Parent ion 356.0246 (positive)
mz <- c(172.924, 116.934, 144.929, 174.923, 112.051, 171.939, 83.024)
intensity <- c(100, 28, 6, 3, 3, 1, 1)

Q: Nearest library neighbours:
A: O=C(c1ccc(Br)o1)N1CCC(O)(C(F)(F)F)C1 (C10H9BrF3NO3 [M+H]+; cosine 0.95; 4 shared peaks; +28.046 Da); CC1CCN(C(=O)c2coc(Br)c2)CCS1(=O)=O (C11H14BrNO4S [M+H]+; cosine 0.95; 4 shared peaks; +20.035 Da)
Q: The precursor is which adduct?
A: [M+H]+
Q: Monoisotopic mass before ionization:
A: 355.0168
Q: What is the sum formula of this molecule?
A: C13H14BrN3O4
Q: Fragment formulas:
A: 172.924 C5H2BrO2+; 144.929 C4H2BrO+; 116.934 C3H2Br+
Q: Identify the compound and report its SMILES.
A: O1C(C)CN(C(=O)c2ccc(Br)o2)CC1c1nnc(C)o1
Q: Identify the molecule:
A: (2R,6R)-4-(5-bromofuran-2-carbonyl)-2-methyl-6-(5-methyl-1,3,4-oxadiazol-2-yl)morpholine
Q: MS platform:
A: Bruker timsTOF Pro 2
Q: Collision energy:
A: 60 eV
Q: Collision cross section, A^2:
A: 168.2
